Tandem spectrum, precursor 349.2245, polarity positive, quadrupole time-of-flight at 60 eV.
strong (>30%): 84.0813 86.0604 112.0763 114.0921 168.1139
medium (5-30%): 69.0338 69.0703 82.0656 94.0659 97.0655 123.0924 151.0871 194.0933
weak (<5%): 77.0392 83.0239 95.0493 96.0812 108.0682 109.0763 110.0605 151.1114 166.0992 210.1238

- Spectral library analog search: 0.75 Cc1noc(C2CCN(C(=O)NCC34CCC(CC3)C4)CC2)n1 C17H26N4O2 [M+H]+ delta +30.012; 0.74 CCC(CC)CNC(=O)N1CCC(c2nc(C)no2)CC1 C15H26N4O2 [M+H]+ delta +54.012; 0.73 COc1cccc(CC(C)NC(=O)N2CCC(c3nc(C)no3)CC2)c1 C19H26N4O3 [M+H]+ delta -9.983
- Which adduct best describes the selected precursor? [M+H]+
- Formulas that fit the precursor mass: C15H29FN4O4 (-0.2 ppm), C17H33ClN2O3 (-2.1 ppm), C18H28N4O3 (+3.1 ppm), C13H26F2N8O (-7.3 ppm), C11H25FN10O2 (+7.5 ppm); 20 CHNOPSFCl formulas within 10 ppm
- So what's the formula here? C18H28N4O3
- Diagnostic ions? 84.0813 = tetrahydropyridinium (piperidine type)
- Write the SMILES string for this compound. N1(C(=O)CC(C)NC(=O)C2CCCC2)CCC(c2nc(C)no2)CC1
